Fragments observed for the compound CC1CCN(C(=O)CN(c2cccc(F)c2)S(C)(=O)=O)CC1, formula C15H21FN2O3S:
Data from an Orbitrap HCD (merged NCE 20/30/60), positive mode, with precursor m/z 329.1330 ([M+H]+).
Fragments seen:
111.1039|5 = C7H13N+, 124.0553|100 = C7H7FN+, 128.1066|3 = C7H14NO+, 139.0989|10 = C8H13NO+, 250.1476|48 = C14H19FN2O+, 329.1328|20 = C15H22FN2O3S+
